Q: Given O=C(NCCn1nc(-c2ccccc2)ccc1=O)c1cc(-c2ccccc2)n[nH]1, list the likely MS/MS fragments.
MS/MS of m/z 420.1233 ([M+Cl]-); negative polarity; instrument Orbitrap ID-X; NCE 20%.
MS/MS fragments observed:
**Large [30-100%]** 384.1465 [C22H18N5O2-]
**Medium [5-30%]** 171.0561 [C10H7N2O-] 186.0673 [C10H8N3O-]
